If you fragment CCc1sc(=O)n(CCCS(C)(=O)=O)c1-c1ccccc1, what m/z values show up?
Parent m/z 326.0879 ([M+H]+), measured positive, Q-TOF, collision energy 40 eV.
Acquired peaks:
mz=91.0544 intensity=4
mz=117.0590 intensity=5
mz=121.0320 intensity=25 ion=C4H9O2S+
mz=128.0622 intensity=2
mz=129.0700 intensity=10
mz=130.0687 intensity=7 ion=C6H12NS+
mz=135.0265 intensity=7
mz=144.0809 intensity=3
mz=145.0883 intensity=3
mz=157.0887 intensity=2
mz=158.0967 intensity=16
mz=161.0418 intensity=4
mz=162.0394 intensity=7
mz=175.0454 intensity=4 ion=C10H9NS+
mz=186.1283 intensity=4
mz=190.0688 intensity=100 ion=C11H12NS+
mz=218.0637 intensity=11 ion=C12H12NOS+
mz=218.1004 intensity=3 ion=C13H16NS+
mz=246.0950 intensity=12 ion=C14H16NOS+
CCS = 170.0
